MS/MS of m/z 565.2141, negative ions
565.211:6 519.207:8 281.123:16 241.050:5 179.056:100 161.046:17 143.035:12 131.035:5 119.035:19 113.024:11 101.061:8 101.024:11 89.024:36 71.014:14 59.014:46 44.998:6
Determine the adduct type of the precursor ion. [M+HCOO]-
Proposed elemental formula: C23H36O13
Key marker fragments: 113.024 = hexuronic-acid or hexose ring fragment; 59.014 = acetate or sugar cross-ring ion
Substructure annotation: ester, alcohol, glycoside
Identify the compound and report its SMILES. CC(=O)OCC1(O)C(O)CC2C(COC3OC(CO)C(O)C(O)C3O)=COC(OC(=O)CC(C)C)C21
Known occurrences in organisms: Viburnum suspensum
Instrument: Orbitrap ID-X
Collision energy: NCE 15/20/30/60 merged
